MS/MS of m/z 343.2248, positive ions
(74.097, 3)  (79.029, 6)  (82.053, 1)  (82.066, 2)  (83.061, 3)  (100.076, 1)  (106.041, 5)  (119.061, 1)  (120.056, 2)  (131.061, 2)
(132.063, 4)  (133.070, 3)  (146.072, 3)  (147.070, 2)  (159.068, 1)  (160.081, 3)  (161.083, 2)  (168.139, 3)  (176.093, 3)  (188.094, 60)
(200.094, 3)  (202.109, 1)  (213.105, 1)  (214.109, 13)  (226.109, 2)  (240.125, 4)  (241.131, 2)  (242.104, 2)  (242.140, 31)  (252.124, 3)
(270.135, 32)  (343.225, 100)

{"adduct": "[M+H]+", "candidate_formulas": "C10H28ClFN10 (+1.2 ppm), C20H29F3O (+1.4 ppm), C18H26N6O (+2.1 ppm), C18H34N2S2 (+3.5 ppm); 26 CHNOPSFCl formulas within 10 ppm", "formula": "C18H26N6O", "groups": "amide; piperidine; pyrazole", "name": "N,N-diethyl-1-[6-(3-methyl-1H-pyrazol-1-yl)pyridazin-3-yl]piperidine-4-carboxamide", "smiles": "CCN(CC)C(=O)C1CCN(c2ccc(-n3ccc(C)n3)nn2)CC1", "instrument": "Bruker timsTOF Pro 2", "collision_energy": "stepped 20/40/60 eV", "ccs": "187.7"}
